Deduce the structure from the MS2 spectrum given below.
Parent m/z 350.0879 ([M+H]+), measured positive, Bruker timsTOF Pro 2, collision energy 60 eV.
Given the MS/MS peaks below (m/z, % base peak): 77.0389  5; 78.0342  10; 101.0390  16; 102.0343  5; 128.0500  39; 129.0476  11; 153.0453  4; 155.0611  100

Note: [M+H]+ assumed; M = 350.0879 - 1.0073 = 349.0806 Da.
Taking C18H12FN5S from the 96 candidates at 10 ppm (+2.5 ppm error, RDBE 15).
Main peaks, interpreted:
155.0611 C10H7N2+, loss of C8H6FN3S
153.0453 C10H5N2+, loss of C8H8FN3S
128.0500 C9H6N+, loss of C9H7FN4S
101.0390 C8H5+, loss of C10H8FN5S
77.0389 C6H5+, loss of C12H8FN5S; phenyl
The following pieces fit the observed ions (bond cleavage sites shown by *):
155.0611 *Cc1cn2ccccc2c1C#N
153.0453 *Cc1cn2ccccc2c1C#N
128.0500 *Cc1cn2ccccc2c1*
77.0389 *c1ccccc1*
With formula C18H12FN5S, the structure that explains the spectrum is N#Cc1c(CSc2nnc(-c3ccccc3F)[nH]2)cn2ccccc12.
